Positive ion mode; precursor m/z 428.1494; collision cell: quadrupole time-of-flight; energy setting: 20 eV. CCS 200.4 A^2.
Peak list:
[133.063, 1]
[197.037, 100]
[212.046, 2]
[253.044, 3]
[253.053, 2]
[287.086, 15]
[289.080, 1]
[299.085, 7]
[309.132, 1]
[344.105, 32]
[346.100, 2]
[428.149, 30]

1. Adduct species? [M+H]+
2. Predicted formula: C21H22ClN5O3
3. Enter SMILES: Cc1nnnn1C(Cc1ccccc1)C(=O)NCc1cc(Cl)c2c(c1)OCCCO2
